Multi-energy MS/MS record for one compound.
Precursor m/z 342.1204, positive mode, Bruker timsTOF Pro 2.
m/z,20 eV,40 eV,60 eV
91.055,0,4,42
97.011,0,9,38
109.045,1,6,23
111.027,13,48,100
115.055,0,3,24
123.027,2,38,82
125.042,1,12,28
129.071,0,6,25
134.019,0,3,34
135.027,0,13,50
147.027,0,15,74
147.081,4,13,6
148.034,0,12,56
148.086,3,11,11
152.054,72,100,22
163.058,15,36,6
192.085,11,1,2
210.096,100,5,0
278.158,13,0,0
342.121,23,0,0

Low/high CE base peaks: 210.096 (C11H16NOS+) / 111.027 (C6H7S+).
- Precursor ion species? [M+H]+
- Label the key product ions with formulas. 210.096 C11H16NOS+; 192.085 C11H14NS+; 163.058 C10H11S+; 152.054 C8H10NS+; 148.034 C9H8S+; 147.027 C9H7S+; 135.027 C8H7S+; 134.019 C8H6S+
- Which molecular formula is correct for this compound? C16H23NO3S2
- Assigned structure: O=S(=O)(CC1CCC1)N1CCC2(CC1)OCCc1ccsc12
